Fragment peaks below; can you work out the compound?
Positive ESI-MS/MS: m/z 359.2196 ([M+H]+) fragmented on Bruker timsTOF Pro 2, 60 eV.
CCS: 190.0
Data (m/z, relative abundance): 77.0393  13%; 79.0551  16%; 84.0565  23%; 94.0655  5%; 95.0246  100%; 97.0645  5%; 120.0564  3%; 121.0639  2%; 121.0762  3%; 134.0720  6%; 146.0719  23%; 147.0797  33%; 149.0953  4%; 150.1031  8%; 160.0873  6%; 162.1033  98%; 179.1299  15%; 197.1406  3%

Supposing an [M+H]+ ion, M works out to 359.2196 - 1.0073 = 358.2123 Da.
41 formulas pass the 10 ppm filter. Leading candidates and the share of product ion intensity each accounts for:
C18H26N6O2 +1.7 ppm, 100%
C13H24F2N10 -8.4 ppm, 100%
C16H25F3N6 +8.5 ppm, 100%
C18H31FN2O2S +9.2 ppm, 100%
No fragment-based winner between C18H26N6O2 and C13H24F2N10; C18H26N6O2 is assigned (+1.7 ppm, RDBE 9).
Main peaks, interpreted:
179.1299 C9H15N4+, loss of C9H12N2O2
162.1033 C9H12N3+, loss of C9H15N3O2
150.1031 C8H12N3+, loss of C10H15N3O2
146.0719 C8H8N3+, loss of C10H19N3O2
134.0720 C7H8N3+, loss of C11H19N3O2
95.0246 C4H3N2O+, loss of C14H24N4O
84.0565 C3H6N3+, loss of C15H21N3O2
79.0551 C6H7+, loss of C12H20N6O2
77.0393 C6H5+, loss of C12H22N6O2
Explained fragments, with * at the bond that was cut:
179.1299 *NCC1CC(c2nncn2C)CC1*
162.1033 *CC1CC(c2nncn2C)CC1*
150.1031 *C1CC(c2nncn2C)CC1*
146.0719 *C1CC(c2nncn2C)CC1*
Confirmed: Cn1cnnc1C1CC(O)C(CNC(=O)c2ccnn2C2CCCC2)C1 (C18H26N6O2).
